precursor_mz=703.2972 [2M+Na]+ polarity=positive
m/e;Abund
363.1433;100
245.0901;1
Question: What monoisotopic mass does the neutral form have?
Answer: 340.1535
Question: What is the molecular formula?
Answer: C18H20N4O3
Question: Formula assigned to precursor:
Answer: C36H40N8NaO6+
Question: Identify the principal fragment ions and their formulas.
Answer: 363.1433 C18H20N4NaO3+
Question: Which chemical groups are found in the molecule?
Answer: amide; benzene ring
Question: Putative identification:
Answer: 2,4-dimethyl-N-[2-methyl-1-(3-phenyl-1,2,4-oxadiazol-5-yl)propyl]-1,3-oxazole-5-carboxamide
Question: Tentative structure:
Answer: n1c(-c2ccccc2)noc1C(NC(=O)c1oc(C)nc1C)C(C)C
Question: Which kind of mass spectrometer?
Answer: Bruker timsTOF Pro 2
Question: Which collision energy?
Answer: 40 eV
Question: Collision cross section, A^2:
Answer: 257.6
